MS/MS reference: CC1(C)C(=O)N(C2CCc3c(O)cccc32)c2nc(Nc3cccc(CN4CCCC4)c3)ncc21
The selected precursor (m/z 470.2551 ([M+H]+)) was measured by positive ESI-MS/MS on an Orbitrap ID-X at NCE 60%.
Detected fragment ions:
267.1247  100 | 252.1011  23 | 239.1297  21 | 145.0648  6 | 266.1169  6 | 70.0649  5 | 133.0647  5 | 269.1406  5 | 241.1453  4 | 251.0937  3
